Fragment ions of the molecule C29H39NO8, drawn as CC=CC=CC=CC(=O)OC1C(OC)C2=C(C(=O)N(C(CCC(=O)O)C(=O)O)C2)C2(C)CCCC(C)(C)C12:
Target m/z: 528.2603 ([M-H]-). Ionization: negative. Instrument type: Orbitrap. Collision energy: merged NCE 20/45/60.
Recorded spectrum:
strong (>30%): 137.061 [C8H9O2-] 528.258 [C29H38NO8-] 346.200 119.050 [C8H7O-] 260.164 [C16H22NO2-] 93.071 [C7H9-] 328.190 [C20H26NO3-]
medium (5-30%): 91.055 [C7H7-] 298.143 [C18H20NO3-] 270.185 187.149 [C14H19-] 246.149 [C15H20NO2-] 364.210 316.153 [C18H22NO4-] 314.174 [C19H24NO3-] 59.014 [C2H3O2-] 136.076 245.141 160.040 [C9H6NO2-] 128.035 [C5H6NO3-]
